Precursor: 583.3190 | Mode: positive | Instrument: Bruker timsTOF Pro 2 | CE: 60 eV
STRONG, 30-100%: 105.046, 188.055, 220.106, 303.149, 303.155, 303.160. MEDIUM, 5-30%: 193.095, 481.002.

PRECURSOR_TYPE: [2M+Na]+
Q: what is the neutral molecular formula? C12H20N6O2
What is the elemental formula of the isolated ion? C24H40N12NaO4+
Exercise: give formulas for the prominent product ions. 303.155 C12H20N6NaO2+, 193.095 C8H14N2NaO2+, 188.055 C6H7N5NaO+
What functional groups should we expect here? urea
Connectivity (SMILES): CC1CN(C(=O)NCc2nnnn2C2CC2)CCCO1
